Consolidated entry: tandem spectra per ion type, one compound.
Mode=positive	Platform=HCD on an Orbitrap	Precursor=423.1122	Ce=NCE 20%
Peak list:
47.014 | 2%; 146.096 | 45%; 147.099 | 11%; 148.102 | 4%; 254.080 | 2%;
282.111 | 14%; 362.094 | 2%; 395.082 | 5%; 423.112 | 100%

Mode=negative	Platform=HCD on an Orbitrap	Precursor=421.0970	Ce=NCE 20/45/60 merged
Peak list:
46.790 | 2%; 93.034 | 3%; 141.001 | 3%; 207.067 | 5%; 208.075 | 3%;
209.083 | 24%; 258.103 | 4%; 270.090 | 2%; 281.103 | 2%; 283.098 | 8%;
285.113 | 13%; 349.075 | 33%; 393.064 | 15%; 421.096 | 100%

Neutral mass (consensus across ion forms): 422.1049 from 423.1122 as [M+H]+, 422.1043 from 421.0970 as [M-H]-
- Give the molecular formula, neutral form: C21H18N4O4S
- Class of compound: Bipyridines and oligopyridines
- Annotation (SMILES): CCOC(=O)c1cnc2ccc(-c3cncc(NS(=O)(=O)c4ccccc4)c3)cn12
